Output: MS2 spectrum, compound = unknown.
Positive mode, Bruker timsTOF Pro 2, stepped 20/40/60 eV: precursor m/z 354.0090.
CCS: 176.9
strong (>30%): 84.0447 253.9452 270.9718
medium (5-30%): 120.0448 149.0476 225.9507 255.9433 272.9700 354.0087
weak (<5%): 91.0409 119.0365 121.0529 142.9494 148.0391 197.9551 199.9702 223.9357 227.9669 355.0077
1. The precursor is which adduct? [M+H]+
2. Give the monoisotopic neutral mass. 353.0011
3. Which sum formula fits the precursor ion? C13H13BrN3O4+
4. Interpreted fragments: 270.9718 C9H8BrN2O3+; 253.9452 C9H5BrNO3+; 225.9507 C8H5BrNO2+; 199.9702 C7H7BrNO+; 149.0476 C8H7NO2+; 142.9494 C5H4Br+; 120.0448 C7H6NO+; 84.0447 C4H6NO+
5. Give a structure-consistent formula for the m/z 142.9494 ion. C5H4Br+
6. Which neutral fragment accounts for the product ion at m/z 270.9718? C4H5NO
7. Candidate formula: C13H12BrN3O4
8. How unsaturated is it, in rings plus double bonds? 9
9. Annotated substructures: amide; lactam; benzene ring; aryl bromide
10. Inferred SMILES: O=C1CC(NC(=O)c2cc3c(cc2Br)NC(=O)CO3)CN1
